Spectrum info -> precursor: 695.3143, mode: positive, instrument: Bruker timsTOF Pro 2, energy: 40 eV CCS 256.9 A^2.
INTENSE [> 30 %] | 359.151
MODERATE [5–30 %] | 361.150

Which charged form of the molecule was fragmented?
[2M+Na]+
Mass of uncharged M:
336.1620
Anyone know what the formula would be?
C16H24N4O2S
Assign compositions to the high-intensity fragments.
359.151 C16H24N4NaO2S+
